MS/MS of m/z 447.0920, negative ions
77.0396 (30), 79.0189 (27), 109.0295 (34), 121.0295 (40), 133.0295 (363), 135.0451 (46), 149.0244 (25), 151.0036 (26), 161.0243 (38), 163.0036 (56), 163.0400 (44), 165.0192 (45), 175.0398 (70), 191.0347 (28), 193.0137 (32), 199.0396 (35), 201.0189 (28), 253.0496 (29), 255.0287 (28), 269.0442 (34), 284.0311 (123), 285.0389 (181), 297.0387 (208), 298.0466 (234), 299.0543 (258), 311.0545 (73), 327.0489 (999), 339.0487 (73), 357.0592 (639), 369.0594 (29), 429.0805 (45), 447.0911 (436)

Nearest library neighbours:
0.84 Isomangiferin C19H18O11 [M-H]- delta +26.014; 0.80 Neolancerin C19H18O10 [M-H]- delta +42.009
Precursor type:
[M-H]-
Top-ranked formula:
C21H20O11
Formula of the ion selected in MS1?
C21H19O11-
Q: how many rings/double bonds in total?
12
Assigned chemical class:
Flavonoid glycosides
NP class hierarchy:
Shikimates and Phenylpropanoids > Flavonoids > Flavones
Top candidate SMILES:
Oc1cc(O)c2c(=O)cc(-c3ccc(O)c(O)c3)oc2c1C1OC(CO)C(O)C(O)C1O
Which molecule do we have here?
Orientin
Reported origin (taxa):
Passiflora incarnata, Vitex polygama, Trollius chinensis, Retama sphaerocarpa and others
Instrument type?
Orbitrap ID-X, MSn scans merged into one pseudo-MS2
Collision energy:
stepped or merged NCE 20/30/40/60
